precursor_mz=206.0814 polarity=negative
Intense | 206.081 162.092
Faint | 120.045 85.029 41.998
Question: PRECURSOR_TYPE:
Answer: [M-H]-
Question: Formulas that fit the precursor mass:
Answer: C6H14ClN5O (-0.1 ppm), C5H14N5O2P (+0.8 ppm), C9H15F2NS (-3.1 ppm), C11H13NO3 (-4.2 ppm)
Question: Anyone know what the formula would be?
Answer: C11H13NO3
Question: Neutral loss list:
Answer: CO2 (carbon dioxide) to 162.092
Question: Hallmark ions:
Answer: 41.998 = cyanate
Question: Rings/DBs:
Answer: 6
Question: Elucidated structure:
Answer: CC(C)(NC(=O)c1ccccc1)C(=O)O
Question: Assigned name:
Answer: N-benzoyl-2-methylalanine
Question: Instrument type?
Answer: Orbitrap ID-X
Question: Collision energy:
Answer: stepped or merged NCE 20/30/60
